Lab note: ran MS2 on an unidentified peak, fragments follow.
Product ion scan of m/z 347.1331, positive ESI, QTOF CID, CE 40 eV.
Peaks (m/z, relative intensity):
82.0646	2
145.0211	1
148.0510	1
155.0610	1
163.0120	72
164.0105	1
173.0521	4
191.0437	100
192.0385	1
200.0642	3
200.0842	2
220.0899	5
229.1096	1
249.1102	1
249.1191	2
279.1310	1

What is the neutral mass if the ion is [M+H]+? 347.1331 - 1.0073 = 346.1258 Da.
Filtering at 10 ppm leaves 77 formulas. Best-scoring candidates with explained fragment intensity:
C14H17F3N4O3 +1.6 ppm, 100%
C12H14N10O3 +2.3 ppm, 100%
C10H19N8O4P -2.5 ppm, 99%
Fragment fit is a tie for C14H17F3N4O3 and C12H14N10O3. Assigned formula C14H17F3N4O3 (+1.6 ppm, RDBE 7).
Peak-by-peak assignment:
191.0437 C7H6F3N2O+, loss of C7H12N2O2
173.0521 C7H7F2N2O+, loss of C7H11FN2O2
163.0120 C5H2F3N2O+, loss of C9H16N2O2
Match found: C14H17F3N4O3 / CCn1cc(C(=O)N2CCC3OCC(=O)NC3C2)c(C(F)(F)F)n1
